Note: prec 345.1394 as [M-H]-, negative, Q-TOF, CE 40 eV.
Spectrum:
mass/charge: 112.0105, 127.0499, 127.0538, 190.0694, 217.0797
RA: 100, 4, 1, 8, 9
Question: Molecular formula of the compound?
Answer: C17H22N4O2S
Question: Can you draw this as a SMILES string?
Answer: CC(=O)NCCNC(=O)Nc1nc(C)c(Cc2cccc(C)c2)s1
